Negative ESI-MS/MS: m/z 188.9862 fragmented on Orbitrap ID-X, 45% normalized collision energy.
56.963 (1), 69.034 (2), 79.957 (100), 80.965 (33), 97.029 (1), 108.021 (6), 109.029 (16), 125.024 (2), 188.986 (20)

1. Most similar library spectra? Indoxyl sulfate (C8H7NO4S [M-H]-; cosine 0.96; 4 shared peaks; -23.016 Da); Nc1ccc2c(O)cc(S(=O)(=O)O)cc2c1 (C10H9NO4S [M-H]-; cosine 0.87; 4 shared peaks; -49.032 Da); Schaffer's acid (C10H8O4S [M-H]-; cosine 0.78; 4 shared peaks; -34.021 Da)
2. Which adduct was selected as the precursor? [M-H]-
3. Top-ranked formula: C6H6O5S
4. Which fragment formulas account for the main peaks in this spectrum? 109.029 C6H5O2-; 80.965 HO3S-; 79.957 O3S-
5. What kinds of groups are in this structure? phenol, sulfonic acid, benzene ring
6. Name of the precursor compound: 2,5-Dihydroxybenzenesulfonic Acid
7. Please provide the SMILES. O=S(=O)(O)c1cc(O)ccc1O
